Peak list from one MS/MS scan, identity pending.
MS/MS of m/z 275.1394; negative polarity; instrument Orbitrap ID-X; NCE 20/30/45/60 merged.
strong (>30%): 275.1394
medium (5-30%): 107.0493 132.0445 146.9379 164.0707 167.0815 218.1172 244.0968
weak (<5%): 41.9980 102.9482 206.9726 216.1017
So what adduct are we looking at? [M-H]-. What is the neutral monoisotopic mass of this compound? 276.1474. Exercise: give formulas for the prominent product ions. 244.0968 C14H14NO3-; 218.1172 C13H16NO2-; 167.0815 C8H11N2O2-; 132.0445 C8H6NO-; 107.0493 C7H7O-. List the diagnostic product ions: 41.9980 = cyanate. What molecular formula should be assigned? C15H20N2O3. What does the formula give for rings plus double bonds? 7. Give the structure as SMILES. C1CCCC(C(=O)NC)N1C(=O)c1ccc(C)c(O)c1.
